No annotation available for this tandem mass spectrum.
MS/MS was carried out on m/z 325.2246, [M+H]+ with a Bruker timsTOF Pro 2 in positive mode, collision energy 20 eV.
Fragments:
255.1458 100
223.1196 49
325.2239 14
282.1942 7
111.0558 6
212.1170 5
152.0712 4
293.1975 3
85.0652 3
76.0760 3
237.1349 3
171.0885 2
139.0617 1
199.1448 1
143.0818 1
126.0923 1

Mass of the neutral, [M+H]+ basis: 325.2246 - 1.0073 = 324.2173 Da
17 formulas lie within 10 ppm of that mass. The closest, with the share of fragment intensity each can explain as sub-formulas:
C9H28N10OS +1.5 ppm, 91%
C16H28N4O3 +3.6 ppm, 94%
C14H30F2N4S +4.3 ppm, 56%
C11H29ClN8O +6.3 ppm, 33%
C9H25FN10O2 +8.4 ppm, 31%
Fragment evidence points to C16H28N4O3; deviation +3.6 ppm, 5 rings plus double bonds.
How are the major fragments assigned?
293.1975 C15H25N4O2+, loss of methanol (CH4O)
255.1458 C11H19N4O3+, loss of C5H10
223.1196 C10H15N4O2+, loss of C6H14O
85.0652 C5H9O+, loss of C11H20N4O2
Suggested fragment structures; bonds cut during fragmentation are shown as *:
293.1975 *CCN(C(=O)c1cn(C2CCOCC2)nn1)C(CC)CC
255.1458 *N(CCOC)C(=O)c1cn(C2CCOCC2)nn1
85.0652 *C1CCOCC1
On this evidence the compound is N-(2-methoxyethyl)-1-(oxan-4-yl)-N-(pentan-3-yl)-1H-1,2,3-triazole-4-carboxamide (C16H28N4O3), SMILES C(C)C(CC)N(CCOC)C(=O)c1cn(C2CCOCC2)nn1.
